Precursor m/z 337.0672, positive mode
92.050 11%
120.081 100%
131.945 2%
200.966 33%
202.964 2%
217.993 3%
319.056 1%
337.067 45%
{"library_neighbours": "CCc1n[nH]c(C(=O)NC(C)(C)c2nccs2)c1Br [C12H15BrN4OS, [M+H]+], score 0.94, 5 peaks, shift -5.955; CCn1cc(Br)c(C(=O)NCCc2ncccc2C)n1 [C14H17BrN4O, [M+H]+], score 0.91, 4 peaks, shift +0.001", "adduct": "[M+H]+", "neutral_mass": "336.0586", "formula": "C14H17BrN4O", "fragments": "200.966 C6H6BrN2O+, 120.081 C8H10N+, 92.050 C6H6N+", "smiles": "Cc1cccnc1CCNC(=O)c1nn(C)c(C)c1Br", "instrument": "Bruker timsTOF Pro 2", "collision_energy": "20/40/60 eV combined"}
